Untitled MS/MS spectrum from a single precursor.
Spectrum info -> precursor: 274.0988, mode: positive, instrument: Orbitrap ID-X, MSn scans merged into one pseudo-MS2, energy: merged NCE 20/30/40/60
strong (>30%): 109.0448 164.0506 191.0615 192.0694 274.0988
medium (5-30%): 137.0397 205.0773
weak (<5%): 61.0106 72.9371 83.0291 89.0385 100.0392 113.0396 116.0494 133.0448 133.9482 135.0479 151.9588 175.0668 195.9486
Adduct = [M+H]+
Neutral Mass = 273.0914
Precursor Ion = C14H13FN3O2+
Fragments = 205.0773 C11H10FN2O+, 192.0694 C10H9FN2O+, 191.0615 C10H8FN2O+, 164.0506 C9H7FNO+, 109.0448 C7H6F+, 83.0291 C5H4F+
Diagnostic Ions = 109.0448 = fluorobenzyl
Formula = C14H12FN3O2
Rdbe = 10
Groups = benzene ring; pyrazole; aryl fluoride
Smiles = O(Cc1ccon1)c1cc(F)ccc1-c1ccnn1C
